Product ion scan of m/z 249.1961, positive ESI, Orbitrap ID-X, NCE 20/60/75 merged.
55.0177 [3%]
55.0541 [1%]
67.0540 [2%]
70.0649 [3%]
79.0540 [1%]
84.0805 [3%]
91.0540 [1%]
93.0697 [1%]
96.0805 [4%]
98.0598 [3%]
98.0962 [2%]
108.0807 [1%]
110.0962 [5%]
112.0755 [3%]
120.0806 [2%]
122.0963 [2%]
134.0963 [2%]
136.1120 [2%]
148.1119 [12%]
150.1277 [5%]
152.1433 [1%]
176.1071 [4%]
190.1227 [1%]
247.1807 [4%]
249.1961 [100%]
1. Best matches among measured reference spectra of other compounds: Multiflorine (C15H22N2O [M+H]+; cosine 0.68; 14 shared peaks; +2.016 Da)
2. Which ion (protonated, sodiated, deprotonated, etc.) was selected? [M+H]+
3. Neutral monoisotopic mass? 248.1889
4. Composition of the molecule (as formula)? C15H24N2O
5. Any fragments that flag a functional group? 84.0805 = tetrahydropyridinium (piperidine type)
6. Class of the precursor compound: Lupin alkaloids / Matrine alkaloids
7. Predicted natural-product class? Alkaloids / Lysine alkaloids / Quinolizidine alkaloids
8. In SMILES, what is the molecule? O=C1CCCC2C3CCCN4CCCC(CN12)C34
9. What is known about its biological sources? Sophora flavescens, Sophora alopecuroides and 16 more
